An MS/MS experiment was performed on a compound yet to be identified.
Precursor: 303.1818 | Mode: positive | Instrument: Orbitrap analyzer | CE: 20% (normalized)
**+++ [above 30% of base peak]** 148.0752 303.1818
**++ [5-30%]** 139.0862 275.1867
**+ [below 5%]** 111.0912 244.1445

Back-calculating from [M+H]+, 303.1818 - 1.0073 yields a neutral mass of 302.1745 Da.
Accurate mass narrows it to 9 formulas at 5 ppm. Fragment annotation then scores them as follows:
C16H22N4O2 +0.8 ppm, 100%
C16H30OS2 +2.4 ppm, 7%
C13H23FN4O3 -3.0 ppm, 18%
C14H27N2O3P -4.7 ppm, 9%
Assigned: C16H22N4O2; ppm error +0.8; rings + double bonds 8.
Identify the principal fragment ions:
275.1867 C15H23N4O+, loss of carbon monoxide (CO)
148.0752 C9H10NO+, loss of C7H13N3O
139.0862 C7H11N2O+, loss of C9H12N2O
Substructures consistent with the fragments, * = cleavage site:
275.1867 *CN(CCN*)C1CN(C(=O)c2cccc(N(C)C)c2)C1
148.0752 *C(=O)c1cccc(N(C)C)c1
139.0862 *CC(C*)N1CCNC(=O)C1
The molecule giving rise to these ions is CN(C)c1cccc(C(=O)N2CC(N3CCNC(=O)C3)C2)c1 (C16H22N4O2).
